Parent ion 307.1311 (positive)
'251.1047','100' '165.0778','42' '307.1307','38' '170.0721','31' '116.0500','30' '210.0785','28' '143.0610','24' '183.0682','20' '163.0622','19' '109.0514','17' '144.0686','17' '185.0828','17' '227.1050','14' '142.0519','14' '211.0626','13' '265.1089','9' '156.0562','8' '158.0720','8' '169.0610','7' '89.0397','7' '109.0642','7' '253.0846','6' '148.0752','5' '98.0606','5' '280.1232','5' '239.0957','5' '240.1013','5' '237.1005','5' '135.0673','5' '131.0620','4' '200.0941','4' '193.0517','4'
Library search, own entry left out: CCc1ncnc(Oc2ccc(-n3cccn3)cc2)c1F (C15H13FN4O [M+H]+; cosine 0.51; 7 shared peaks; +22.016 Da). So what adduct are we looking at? [M+H]+. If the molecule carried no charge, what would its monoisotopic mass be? 306.1229. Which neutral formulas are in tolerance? C16H14N6O (+3.0 ppm), C12H22N2O5S (-3.7 ppm), C10H21F3N2O3S (+4.3 ppm), C16H22N2S2 (+4.5 ppm); 43 CHNOPSFCl formulas within 10 ppm. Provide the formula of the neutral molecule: C16H14N6O. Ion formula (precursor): C16H15N6O+. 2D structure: Cc1nc2ncnn2c(Oc2ccc(-n3cccn3)cc2)c1C. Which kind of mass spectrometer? Bruker timsTOF Pro 2. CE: 40 eV. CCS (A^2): 174.2.
